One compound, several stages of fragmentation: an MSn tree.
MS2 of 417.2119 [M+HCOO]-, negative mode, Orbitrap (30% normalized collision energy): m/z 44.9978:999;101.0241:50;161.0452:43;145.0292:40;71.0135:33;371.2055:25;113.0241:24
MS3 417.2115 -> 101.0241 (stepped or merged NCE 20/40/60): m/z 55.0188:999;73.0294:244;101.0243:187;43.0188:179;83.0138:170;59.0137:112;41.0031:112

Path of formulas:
C20H33O9- -(C16H28O6)-> C4H5O3-
1. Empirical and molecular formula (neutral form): C19H32O7
2. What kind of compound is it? Fatty Acyls / Fatty acyl glycosides
3. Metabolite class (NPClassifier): Terpenoids; Apocarotenoids; Apocarotenoids(ε-)
4. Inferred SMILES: CC1=CC(=O)CC(C)(C)C1CCC(C)OC1OC(CO)C(O)C(O)C1O
5. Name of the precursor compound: 3,5,5-Trimethyl-4-[3-(beta-D-glucopyranosyloxy)butyl]-2-cyclohexene-1-one
